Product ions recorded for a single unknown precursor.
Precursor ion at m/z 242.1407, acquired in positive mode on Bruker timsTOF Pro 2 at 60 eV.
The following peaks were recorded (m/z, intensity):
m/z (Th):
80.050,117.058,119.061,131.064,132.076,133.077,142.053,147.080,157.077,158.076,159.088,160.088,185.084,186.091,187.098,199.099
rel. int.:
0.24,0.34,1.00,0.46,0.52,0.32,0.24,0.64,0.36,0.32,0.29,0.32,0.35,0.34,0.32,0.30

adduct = [M+H]+
formula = C13H15N5
smiles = CNc1cc(C)nc2c3c(C)cc(C)nc3nn12
